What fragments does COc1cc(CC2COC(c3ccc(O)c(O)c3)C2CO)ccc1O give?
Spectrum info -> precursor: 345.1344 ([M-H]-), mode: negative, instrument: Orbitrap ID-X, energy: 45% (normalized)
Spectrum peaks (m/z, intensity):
DOMINANT (>30%): 159.045	160.053	161.061	178.063	241.050
INTERMEDIATE (5-30%): 109.030	179.071	299.091
